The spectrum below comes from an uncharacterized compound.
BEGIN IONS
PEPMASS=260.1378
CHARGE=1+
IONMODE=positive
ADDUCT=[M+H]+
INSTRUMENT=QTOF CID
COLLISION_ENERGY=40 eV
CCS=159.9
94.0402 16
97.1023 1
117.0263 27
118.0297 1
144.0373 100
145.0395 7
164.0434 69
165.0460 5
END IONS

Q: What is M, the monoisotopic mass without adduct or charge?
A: 259.1296
Q: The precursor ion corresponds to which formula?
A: C12H17F3N3+
Q: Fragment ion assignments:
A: 164.0434 C5H5F3N3+; 144.0373 C5H4F2N3+; 94.0402 C4H4N3+
Q: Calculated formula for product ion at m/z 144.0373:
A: C5H4F2N3+
Q: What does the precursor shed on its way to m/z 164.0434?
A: C7H12
Q: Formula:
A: C12H16F3N3
Q: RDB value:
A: 5
Q: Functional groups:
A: aniline nitrogen, pyrimidine, trifluoromethyl
Q: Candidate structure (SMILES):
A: FC(F)(F)c1ccnc(NC2CCCCCC2)n1
